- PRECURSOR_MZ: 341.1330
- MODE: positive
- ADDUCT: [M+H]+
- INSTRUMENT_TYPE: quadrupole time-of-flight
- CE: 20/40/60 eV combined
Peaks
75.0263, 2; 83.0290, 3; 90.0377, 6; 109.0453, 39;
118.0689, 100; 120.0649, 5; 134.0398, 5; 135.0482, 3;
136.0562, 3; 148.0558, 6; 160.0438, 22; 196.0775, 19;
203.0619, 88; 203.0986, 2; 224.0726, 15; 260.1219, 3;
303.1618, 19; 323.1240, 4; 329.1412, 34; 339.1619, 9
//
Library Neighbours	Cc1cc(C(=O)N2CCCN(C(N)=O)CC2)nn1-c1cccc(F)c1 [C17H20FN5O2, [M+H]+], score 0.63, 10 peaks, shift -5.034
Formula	C16H21FN2O3S
Fragments	224.0726 C11H11FNO3+, 203.0619 C11H8FN2O+, 196.0775 C10H11FNO2+, 118.0689 C5H12NS+, 109.0453 C7H6F+
Smiles	O=C(Cc1ccc(F)cc1)NC(CO)C(=O)N1CCCSCC1
Name	2-(4-fluorophenyl)-N-[(2S)-3-hydroxy-1-oxo-1-(1,4-thiazepan-4-yl)propan-2-yl]acetamide
